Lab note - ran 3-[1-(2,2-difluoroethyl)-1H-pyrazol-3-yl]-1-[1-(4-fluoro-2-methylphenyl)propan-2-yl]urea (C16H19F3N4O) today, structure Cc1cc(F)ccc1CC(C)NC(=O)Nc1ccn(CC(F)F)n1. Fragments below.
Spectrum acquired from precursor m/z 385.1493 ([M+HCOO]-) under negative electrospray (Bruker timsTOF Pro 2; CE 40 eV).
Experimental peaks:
78.0347:0.09
81.0335:0.30
106.0409:0.22 (C5H4N3-)
126.0475:0.13 (C5H5FN3-)
146.0536:1.00 (C5H6F2N3-)
